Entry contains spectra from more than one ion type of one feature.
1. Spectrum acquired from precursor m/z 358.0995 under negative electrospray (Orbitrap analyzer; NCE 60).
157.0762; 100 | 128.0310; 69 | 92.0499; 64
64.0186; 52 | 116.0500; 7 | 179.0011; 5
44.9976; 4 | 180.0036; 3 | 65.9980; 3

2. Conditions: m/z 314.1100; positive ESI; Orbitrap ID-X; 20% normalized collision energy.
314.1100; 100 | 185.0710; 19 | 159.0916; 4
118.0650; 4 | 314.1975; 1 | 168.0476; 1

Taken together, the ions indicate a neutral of 313.1013 from 358.0995 as [M+HCOO]-, 313.1027 from 314.1100 as [M+H]+.
formula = C17H13F2N3O
fragments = from the [M+HCOO]- precursor, 157.0762 C10H9N2-; 128.0310 C6H4F2N-; 92.0499 C6H6N-; 64.0186 C4H2N-
smiles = Cc1c(C(=O)Nc2cc(F)cc(F)c2)cnn1-c1ccccc1
name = N-(3,5-difluorophenyl)-5-methyl-1-phenyl-1H-pyrazole-4-carboxamide
